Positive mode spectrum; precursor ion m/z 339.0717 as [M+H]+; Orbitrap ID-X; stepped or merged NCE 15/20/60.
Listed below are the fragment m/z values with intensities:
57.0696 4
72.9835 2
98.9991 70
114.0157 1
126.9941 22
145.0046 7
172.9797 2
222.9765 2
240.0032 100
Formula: C13H14ClF3N2O3. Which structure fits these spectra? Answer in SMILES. c1cc(Cl)cc2c1OC(NC(=O)NC(C)CC)(C(F)(F)F)O2.
